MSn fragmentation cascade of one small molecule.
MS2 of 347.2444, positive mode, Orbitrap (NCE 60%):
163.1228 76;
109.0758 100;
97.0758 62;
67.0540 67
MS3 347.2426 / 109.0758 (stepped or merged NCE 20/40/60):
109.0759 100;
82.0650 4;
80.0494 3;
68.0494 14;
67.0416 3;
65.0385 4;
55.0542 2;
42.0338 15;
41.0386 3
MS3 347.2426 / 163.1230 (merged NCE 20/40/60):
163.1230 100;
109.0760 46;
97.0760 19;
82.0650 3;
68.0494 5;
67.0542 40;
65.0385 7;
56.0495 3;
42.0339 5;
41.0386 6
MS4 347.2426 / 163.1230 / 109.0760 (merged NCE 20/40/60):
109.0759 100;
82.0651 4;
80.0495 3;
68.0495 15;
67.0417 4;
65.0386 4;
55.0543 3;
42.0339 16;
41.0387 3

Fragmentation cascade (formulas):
C19H31N4O2+, minus C13H22N2O2 gives C6H9N2+
C19H31N4O2+, minus C9H16N2O2 gives C10H15N2+, minus C4H6 gives C6H9N2+
Q: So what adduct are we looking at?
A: [M+H]+
Q: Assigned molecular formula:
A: C19H30N4O2
Q: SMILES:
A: Cn1cc(CN2CCN(C(=O)C3CCCO3)CC2)c(C2CCCC2)n1
Q: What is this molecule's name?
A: 1-[(3-cyclopentyl-1-methyl-1H-pyrazol-4-yl)methyl]-4-(oxolane-2-carbonyl)piperazine
